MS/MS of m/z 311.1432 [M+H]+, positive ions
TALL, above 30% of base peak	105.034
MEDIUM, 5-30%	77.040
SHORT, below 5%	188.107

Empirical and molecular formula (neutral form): C15H22N2O3S. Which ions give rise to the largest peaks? 105.034 C7H5O+, 77.040 C6H5+. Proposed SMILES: CCCS(=O)(=O)NC1CCCN(C(=O)c2ccccc2)C1. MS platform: Bruker timsTOF Pro 2. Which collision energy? 40 eV. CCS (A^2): 169.4.
